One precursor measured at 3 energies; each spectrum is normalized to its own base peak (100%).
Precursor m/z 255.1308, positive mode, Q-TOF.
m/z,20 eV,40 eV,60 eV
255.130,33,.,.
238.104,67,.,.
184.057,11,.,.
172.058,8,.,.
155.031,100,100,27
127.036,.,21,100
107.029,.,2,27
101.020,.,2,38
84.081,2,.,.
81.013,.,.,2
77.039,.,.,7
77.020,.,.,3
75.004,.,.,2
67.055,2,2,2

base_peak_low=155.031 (C8H5F2O+); base_peak_high=127.036 (C7H5F2+)
ADDUCT	[M+H]+
FRAGMENTS	238.104 C13H14F2NO+, 184.057 C9H8F2NO+, 155.031 C8H5F2O+, 127.036 C7H5F2+, 107.029 C7H4F+
FORMULA	C13H16F2N2O
SMILES	Cc1cc(F)c(C(=O)NCC2CC(N)C2)cc1F
